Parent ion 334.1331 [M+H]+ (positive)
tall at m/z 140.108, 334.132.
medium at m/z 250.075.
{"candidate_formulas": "C15H16F5N3 (-1.8 ppm), C11H22ClF2N3O4 (-2.6 ppm), C9H25Cl2N7S (-3.3 ppm), C17H20ClN3O2 (+4.3 ppm); 54 CHNOPSFCl formulas within 10 ppm", "formula": "C17H20ClN3O2", "fragments": "250.075 C12H13ClN3O+, 140.108 C8H14NO+", "rdbe": "9", "smiles": "N#Cc1ccc(NC(=O)CCN2CCOCC3(CC3)C2)cc1Cl", "instrument": "Bruker timsTOF Pro 2", "collision_energy": "20 eV"}
